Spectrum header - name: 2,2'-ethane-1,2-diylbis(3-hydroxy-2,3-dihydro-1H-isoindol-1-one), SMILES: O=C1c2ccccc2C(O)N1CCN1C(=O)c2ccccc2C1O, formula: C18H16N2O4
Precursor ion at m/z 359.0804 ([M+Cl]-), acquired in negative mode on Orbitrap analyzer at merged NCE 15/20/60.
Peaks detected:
**moderate** 254.9842 146.0238 [C8H4NO2-] 120.0445 [C7H6NO-]
**intense** 323.1017 [C18H15N2O4-]
